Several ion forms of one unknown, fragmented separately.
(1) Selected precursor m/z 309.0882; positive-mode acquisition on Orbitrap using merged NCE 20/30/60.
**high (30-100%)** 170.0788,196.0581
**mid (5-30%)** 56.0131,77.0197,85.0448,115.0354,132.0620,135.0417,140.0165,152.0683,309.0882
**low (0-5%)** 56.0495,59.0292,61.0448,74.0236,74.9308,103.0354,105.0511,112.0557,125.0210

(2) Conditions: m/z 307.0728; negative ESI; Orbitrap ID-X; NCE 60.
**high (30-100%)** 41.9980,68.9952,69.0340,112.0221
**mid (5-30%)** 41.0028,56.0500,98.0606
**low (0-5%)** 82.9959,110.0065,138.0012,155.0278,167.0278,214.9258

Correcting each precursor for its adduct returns 308.0809 from 309.0882 as [M+H]+, 308.0801 from 307.0728 as [M-H]-.
1. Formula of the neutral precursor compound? C12H15F3N2O2S
2. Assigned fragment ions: from the [M+H]+ precursor, 196.0581 C7H9F3NO2+; 170.0788 C6H11F3NO+; 152.0683 C6H9F3N+; 132.0620 C6H8F2N+; 115.0354 C6H5F2+
3. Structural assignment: Cc1cscc1NC(=O)N1CCC(O)(C(F)(F)F)CC1
